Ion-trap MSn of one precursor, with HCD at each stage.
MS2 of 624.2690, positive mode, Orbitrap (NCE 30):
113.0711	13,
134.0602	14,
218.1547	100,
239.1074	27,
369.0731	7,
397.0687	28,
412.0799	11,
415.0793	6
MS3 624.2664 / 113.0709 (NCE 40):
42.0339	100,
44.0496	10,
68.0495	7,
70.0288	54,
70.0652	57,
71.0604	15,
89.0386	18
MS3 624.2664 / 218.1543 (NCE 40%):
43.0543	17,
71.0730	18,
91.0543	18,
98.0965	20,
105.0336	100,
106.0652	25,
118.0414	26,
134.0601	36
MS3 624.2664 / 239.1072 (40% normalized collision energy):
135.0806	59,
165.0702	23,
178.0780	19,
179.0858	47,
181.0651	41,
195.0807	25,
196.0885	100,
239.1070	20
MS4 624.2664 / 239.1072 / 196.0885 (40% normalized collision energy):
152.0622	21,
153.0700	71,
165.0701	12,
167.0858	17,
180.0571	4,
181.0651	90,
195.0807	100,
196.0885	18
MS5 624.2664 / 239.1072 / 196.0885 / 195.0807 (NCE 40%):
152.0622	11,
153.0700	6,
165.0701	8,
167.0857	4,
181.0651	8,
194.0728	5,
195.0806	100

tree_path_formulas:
C32H42N5O4S2+, minus C27H33N3O3S2 gives C5H9N2O+
C32H42N5O4S2+, minus C18H22N4O3S2 gives C14H20NO+
1. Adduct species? [M+H]+
2. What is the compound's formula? C32H41N5O4S2
3. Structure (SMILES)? c1(NC(=O)c2ccc(CNC(C)C(C)(C)C)cc2)ncc(Sc2cc(C(=O)N3CCN(C(C)=O)CC3)c(OC)cc2C)s1
